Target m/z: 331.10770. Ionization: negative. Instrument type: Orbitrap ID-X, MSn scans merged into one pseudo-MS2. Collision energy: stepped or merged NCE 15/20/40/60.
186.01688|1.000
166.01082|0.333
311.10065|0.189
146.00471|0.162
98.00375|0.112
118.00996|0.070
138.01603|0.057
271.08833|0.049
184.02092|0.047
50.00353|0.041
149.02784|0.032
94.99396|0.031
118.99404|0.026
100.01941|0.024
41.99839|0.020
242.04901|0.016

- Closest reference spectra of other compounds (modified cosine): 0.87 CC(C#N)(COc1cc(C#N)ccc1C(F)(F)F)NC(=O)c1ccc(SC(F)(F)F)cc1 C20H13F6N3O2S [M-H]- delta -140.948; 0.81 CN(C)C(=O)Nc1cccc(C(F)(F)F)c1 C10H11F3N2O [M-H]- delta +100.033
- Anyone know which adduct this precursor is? [M-H]-
- What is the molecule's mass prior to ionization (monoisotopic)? 332.1148
- Which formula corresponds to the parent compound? C15H16F4N2O2
- Note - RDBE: 7
- Annotation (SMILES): NC(=O)C1(CNC(=O)C(F)(F)c2c(F)cccc2F)CCCC1
